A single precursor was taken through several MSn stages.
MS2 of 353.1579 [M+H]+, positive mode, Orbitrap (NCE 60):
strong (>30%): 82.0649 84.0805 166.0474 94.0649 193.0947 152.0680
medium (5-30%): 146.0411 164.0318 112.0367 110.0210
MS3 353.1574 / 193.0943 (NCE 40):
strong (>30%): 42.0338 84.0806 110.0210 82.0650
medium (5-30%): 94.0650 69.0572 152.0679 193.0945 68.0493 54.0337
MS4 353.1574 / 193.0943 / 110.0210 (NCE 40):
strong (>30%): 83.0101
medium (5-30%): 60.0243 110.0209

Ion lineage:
C17H20F3N4O+, minus C9H8N2O gives C8H12F3N2+, minus C5H9N gives C3H3F3N+
1. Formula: C17H19F3N4O
2. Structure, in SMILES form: Cc1nc2ccccc2n1C1CN(C2CCN(CC(F)(F)F)C2=O)C1
